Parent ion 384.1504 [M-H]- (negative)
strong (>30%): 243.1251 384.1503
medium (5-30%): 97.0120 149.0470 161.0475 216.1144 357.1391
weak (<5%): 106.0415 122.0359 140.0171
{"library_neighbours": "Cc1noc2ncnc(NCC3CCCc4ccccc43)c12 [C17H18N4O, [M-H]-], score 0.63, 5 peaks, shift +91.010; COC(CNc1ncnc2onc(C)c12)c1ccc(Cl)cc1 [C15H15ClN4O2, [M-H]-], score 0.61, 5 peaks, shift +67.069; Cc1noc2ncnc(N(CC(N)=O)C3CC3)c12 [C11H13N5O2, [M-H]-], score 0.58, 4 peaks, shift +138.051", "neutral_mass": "385.1572", "formula": "C19H23N5O2S", "fragments": "357.1391 C18H21N4O2S-, 243.1251 C13H15N4O-, 216.1144 C12H14N3O-, 161.0475 C7H5N4O-, 149.0470 C6H5N4O-, 140.0171 C6H6NOS-, 106.0415 C5H4N3-, 97.0120 C5H5S-", "groups": "amide; piperidine; thiophene; pyrimidine", "smiles": "Cc1cscc1C(=O)NC(C)C1CCN(c2ncnc3onc(C)c23)CC1", "instrument": "Bruker timsTOF Pro 2", "collision_energy": "20/40/60 eV combined", "ccs": "192.8"}
